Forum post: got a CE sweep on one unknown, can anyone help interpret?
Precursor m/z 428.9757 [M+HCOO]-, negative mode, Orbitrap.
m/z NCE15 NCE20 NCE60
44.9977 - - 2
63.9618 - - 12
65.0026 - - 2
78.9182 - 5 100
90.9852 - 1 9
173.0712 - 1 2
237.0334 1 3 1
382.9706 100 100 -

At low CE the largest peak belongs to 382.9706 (C14H12BrN2O4S-); by high CE, 78.9182 (Br-) is largest.
Empirical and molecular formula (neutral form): C14H13BrN2O4S
Structure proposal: O=C(Nc1cccc(N2CCCS2(=O)=O)c1)c1ccc(Br)o1
